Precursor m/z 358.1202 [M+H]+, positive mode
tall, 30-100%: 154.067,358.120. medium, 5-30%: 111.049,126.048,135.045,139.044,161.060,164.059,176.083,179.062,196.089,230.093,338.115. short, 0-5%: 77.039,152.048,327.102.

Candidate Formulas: C18H22ClF2NS (-0.1 ppm), C20H20ClNO3 (-0.7 ppm), C18H16FN3O4 (+1.2 ppm), C13H16F5N3O3 (+4.9 ppm), C17H19F3NO2P (+6.6 ppm); 88 CHNOPSFCl formulas within 10 ppm
Formula: C18H16FN3O4
Smiles: COc1ccc(F)c(NCc2noc(C3COc4ccccc4O3)n2)c1
Instrument: Bruker timsTOF Pro 2
Collision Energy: 20/40/60 eV combined
Ccs: 180.5
